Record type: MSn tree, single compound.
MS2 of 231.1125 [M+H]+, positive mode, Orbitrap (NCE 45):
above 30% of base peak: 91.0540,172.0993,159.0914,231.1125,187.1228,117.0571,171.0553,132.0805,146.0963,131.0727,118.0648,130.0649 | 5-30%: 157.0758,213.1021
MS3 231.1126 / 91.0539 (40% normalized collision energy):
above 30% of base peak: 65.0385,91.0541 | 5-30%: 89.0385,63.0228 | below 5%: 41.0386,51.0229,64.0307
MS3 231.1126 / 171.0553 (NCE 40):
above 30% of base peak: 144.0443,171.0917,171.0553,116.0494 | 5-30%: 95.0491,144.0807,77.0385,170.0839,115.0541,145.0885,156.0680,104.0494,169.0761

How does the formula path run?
C13H15N2O2+, minus C6H8N2O2 gives C7H7+
C13H15N2O2+, minus C3H8O gives C10H7N2O+
Proposed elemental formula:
C13H14N2O2
Structure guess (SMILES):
C(C)c1c(C(=O)O)cnn1-c1ccccc1C
Best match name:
5-ethyl-1-(2-methylphenyl)-1H-pyrazole-4-carboxylic acid
